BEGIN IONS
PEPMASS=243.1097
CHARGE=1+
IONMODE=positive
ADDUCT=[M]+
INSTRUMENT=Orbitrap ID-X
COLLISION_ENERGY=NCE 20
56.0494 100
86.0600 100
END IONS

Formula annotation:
C9H15N4O4+
Ontology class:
Morpholines
What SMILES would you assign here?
CCOC(=O)Nc1c[n+](N2CCOCC2)no1
Identified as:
molsidomine
